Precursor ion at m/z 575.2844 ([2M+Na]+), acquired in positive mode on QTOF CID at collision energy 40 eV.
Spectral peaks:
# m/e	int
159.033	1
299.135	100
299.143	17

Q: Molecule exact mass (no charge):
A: 276.1474
Q: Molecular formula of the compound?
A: C15H20N2O3
Q: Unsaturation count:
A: 7
